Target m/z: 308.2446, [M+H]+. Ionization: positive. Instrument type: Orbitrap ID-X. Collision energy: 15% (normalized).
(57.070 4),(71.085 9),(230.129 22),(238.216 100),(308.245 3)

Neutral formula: C16H29N5O
What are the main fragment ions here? 238.216 C15H28NO+, 71.085 C5H11+, 57.070 C4H9+
Name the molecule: N-(6-methylheptan-2-yl)-1-(1H-tetrazol-1-yl)cyclohexanecarboxamide
Structure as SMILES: CC(CCCC(C)C)NC(=O)C1(n2cnnn2)CCCCC1
